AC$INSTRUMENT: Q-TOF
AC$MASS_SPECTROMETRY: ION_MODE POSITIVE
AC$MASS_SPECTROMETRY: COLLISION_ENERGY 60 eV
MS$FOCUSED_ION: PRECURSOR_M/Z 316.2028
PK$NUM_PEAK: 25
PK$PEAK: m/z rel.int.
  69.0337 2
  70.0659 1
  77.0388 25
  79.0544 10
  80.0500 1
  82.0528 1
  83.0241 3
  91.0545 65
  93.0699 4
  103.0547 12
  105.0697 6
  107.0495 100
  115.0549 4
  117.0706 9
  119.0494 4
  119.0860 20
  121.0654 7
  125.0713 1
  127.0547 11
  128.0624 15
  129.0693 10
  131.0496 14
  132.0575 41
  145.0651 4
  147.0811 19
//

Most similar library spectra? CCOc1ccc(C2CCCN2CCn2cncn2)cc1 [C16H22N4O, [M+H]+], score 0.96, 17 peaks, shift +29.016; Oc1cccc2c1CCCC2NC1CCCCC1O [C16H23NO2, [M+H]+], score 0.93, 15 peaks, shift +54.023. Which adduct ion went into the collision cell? [M+H]+. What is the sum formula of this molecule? C18H25N3O2. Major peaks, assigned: 147.0811 C10H11O+, 132.0575 C7H6N3+, 131.0496 C9H7O+, 128.0624 C10H8+, 119.0860 C9H11+, 107.0495 C7H7O+, 91.0545 C7H7+, 77.0388 C6H5+. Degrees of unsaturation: 8. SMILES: CCOc1ccc(C2CCCN2CCCc2nc(C)no2)cc1. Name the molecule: 5-{3-[2-(4-ethoxyphenyl)pyrrolidin-1-yl]propyl}-3-methyl-1,2,4-oxadiazole.
